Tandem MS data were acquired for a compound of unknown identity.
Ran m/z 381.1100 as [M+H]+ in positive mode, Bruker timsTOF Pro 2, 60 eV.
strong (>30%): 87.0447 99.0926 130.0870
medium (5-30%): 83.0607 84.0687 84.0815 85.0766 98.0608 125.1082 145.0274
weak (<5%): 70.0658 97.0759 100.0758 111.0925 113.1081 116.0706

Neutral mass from [M+H]+: 381.1100 - 1.0073 = 380.1027 Da.
Of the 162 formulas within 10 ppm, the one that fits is C15H19F3N2O4S (+2.5 ppm, RDBE 6).
Annotated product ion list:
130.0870 C6H12NO2+, loss of C9H8F3NO2S
125.1082 C7H13N2+, loss of C8H7F3O4S
99.0926 C5H11N2+, loss of C10H9F3O4S
98.0608 C5H8NO+, loss of C10H12F3NO3S
87.0447 C4H7O2+, loss of C11H13F3N2O2S
85.0766 C4H9N2+, loss of C11H11F3O4S
84.0815 C5H10N+, loss of C10H10F3NO4S
84.0687 C4H8N2+, loss of C11H12F3O4S
83.0607 C4H7N2+, loss of C11H13F3O4S
Fragment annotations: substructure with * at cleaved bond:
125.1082 *CCCN1CCN(*)CC1
99.0926 *CN1CCN(*)CC1
87.0447 *CCCC(=O)O
85.0766 *N1CCN(*)CC1
Record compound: 4-{4-[3-(trifluoromethyl)benzenesulfonyl]piperazin-1-yl}butanoic acid [C15H19F3N2O4S] O=C(O)CCCN1CCN(S(=O)(=O)c2cccc(C(F)(F)F)c2)CC1
